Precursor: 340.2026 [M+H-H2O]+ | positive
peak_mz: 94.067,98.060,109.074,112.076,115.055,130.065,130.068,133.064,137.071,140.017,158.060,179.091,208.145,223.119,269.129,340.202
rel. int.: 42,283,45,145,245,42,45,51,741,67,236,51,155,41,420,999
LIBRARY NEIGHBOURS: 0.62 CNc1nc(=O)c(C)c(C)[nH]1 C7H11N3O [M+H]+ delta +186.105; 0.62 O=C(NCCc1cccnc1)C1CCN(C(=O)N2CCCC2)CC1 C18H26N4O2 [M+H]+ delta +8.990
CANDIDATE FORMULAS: C14H33Cl2N5O (-0.9 ppm), C12H29ClFN7O2 (+1.0 ppm), C17H28FN3O4 (-1.4 ppm), C20H27N3O3 (+1.8 ppm), C17H34ClF2NS (-2.7 ppm); 41 CHNOPSFCl formulas within 10 ppm
FORMULA: C20H27N3O3
PRECURSOR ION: C20H26N3O2+
NEUTRAL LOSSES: C4H9N (pyrrolidine) to 269.129
SMILES: O=C(NC1c2ccccc2CC1O)C1CCN(C(=O)N2CCCC2)CC1
INSTRUMENT: Bruker timsTOF Pro 2
COLLISION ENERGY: 20/40/60 eV combined
CCS: 178.5
